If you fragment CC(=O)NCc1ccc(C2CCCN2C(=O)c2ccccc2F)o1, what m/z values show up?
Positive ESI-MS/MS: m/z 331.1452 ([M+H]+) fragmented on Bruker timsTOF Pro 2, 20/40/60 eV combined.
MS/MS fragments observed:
|ProductMz|Intensity|
|---|---|
|79.055|3|
|95.030|15|
|105.070|8|
|121.065|3|
|123.025|100|
|133.065|20|
|140.051|7|
|149.084|3|
|192.083|24|
|260.109|6|
|272.109|18|
|289.135|4|
